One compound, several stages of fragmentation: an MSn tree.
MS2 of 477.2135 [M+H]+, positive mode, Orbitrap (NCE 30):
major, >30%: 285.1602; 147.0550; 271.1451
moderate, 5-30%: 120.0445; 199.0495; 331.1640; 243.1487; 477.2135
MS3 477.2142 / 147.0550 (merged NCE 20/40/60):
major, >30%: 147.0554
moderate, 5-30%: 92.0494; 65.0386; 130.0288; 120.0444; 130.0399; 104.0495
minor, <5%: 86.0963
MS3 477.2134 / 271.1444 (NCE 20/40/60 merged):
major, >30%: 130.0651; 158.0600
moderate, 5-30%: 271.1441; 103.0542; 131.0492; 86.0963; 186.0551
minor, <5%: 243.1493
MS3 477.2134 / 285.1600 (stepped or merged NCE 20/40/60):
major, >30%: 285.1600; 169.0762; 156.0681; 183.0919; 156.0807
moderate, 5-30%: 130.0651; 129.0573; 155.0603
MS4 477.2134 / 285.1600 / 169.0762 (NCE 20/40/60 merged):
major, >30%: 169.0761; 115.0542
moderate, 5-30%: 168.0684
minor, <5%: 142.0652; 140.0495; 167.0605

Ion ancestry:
C26H29N4O5+, minus C18H22N2O4 gives C8H7N2O+
C26H29N4O5+, minus C10H10N2O3 gives C16H19N2O2+
C26H29N4O5+, minus C9H8N2O3 gives C17H21N2O2+, minus C6H12O2 gives C11H9N2+
FORMULA	C26H28N4O5
CLASS	Organic acids and derivatives > Carboxylic acids and derivatives > Amino acids, peptides, and analogues
SMILES	C1(CC(C)C)NC2N(C1=O)c1ccccc1C2(O)CC(C(=O)OC)n1cnc2ccccc2c1=O
